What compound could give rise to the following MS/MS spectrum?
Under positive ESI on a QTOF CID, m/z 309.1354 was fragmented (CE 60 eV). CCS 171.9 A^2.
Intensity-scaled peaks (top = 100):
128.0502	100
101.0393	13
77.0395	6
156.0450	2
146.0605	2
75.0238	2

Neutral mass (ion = [M+H]+): 309.1354 - 1.0073 = 308.1281 Da.
Accurate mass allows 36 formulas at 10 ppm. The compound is C17H16N4O2 (+2.6 ppm, 12 rings plus double bonds).
Diagnostic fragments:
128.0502 C9H6N+, loss of C8H11N3O2
77.0395 C6H5+, loss of C11H12N4O2; phenyl
Product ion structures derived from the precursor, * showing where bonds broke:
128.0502 *c1cncc2ccccc12
Result: 4-[2-(5-methyl-1,2,4-oxadiazol-3-yl)pyrrolidine-1-carbonyl]isoquinoline | C17H16N4O2 | C1CCC(c2noc(C)n2)N1C(=O)c1cncc2ccccc12
